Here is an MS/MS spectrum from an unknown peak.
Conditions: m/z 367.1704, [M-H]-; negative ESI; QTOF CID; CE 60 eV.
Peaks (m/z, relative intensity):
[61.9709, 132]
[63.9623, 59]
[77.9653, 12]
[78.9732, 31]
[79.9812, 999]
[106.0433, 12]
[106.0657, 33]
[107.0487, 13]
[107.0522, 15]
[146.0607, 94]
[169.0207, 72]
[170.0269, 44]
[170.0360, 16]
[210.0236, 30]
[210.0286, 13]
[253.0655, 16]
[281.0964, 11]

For [M-H]- the neutral molecule weighs 367.1704 + 1.0073 = 368.1777.
Against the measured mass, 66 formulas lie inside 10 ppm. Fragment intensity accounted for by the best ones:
C11H28N8O2S2 0.0 ppm, 92%
C17H26FN4O2P -0.2 ppm, 90%
C18H28N2O4S +1.9 ppm, 99%
C13H29ClN6O2S +4.2 ppm, 92%
On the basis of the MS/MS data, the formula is C18H28N2O4S (+1.9 ppm; 6 rings and double bonds).
Identify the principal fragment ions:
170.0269 C7H8NO2S-, loss of C11H19NO2
169.0207 C7H7NO2S-, loss of C11H20NO2
146.0607 C9H8NO-, loss of C9H19NO3S
106.0657 C7H8N-, loss of C11H19NO4S
79.9812 H2NO2S-, loss of C18H25NO2
63.9623 O2S-, loss of C18H27N2O2
61.9709 NOS-, loss of C18H27NO3
Substructure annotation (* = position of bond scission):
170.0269 *c1ccc(C)c(S(N)(=O)=O)c1
169.0207 *c1ccc(C)c(S(N)(=O)=O)c1
146.0607 *CNC(=O)c1ccc(C)c(*)c1
79.9812 *S(N)(=O)=O
Confirmed: Cc1ccc(C(=O)NCC2CCCOC2C(C)(C)C)cc1S(N)(=O)=O (C18H28N2O4S).
